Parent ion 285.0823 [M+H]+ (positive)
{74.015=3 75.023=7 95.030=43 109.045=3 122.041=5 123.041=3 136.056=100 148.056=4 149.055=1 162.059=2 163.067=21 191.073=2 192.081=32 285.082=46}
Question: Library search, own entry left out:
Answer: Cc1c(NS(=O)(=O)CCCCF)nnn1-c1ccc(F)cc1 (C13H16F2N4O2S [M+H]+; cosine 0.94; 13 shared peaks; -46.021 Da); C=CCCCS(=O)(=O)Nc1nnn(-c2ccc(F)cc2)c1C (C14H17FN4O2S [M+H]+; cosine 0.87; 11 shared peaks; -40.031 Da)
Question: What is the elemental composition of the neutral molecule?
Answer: C11H13FN4O2S
Question: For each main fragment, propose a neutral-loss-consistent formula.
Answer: 109.045 C7H6F+, 95.030 C6H4F+, 75.023 C6H3+
Question: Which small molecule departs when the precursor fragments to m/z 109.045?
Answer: C4H8N4O2S
Question: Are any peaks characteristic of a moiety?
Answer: 109.045 = fluorobenzyl
Question: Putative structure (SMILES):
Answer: CCS(=O)(=O)Nc1nnn(-c2ccc(F)cc2)c1C
Question: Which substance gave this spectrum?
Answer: N-[1-(4-fluorophenyl)-5-methyl-1H-1,2,3-triazol-4-yl]ethane-1-sulfonamide
Question: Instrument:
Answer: Bruker timsTOF Pro 2
Question: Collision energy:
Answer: 20/40/60 eV combined
Question: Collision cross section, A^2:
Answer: 161.7
